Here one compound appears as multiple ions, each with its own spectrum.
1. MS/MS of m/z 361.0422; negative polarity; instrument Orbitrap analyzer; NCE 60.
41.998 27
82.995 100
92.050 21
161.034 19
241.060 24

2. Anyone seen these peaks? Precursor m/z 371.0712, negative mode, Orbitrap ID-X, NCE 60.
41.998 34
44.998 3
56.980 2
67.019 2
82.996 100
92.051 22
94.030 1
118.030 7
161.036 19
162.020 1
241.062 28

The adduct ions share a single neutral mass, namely 326.0728 from 361.0422 as [M+Cl]-; 326.0730 from 371.0712 as [M+HCOO]-.
Question: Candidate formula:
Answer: C17H14N2O3S
Question: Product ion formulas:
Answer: from the [M+Cl]- precursor, 82.995 C4H3S-; 41.998 CNO-
Question: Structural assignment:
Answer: O=C(NCc1ccco1)c1cccc(NC(=O)c2cccs2)c1
Question: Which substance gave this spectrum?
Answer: N-(3-{[(2-furylmethyl)amino]carbonyl}phenyl)-2-thiophenecarboxamide
